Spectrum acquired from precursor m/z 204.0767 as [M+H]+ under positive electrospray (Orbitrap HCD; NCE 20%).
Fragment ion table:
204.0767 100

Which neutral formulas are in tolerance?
C10H9N3O2 (-0.3 ppm), C7H13ClF3N (+2.8 ppm), C5H10ClN7 (+4.0 ppm), C5H12F3N3S (-4.8 ppm)
Which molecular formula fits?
C10H9N3O2
Looking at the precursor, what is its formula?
C10H10N3O2+
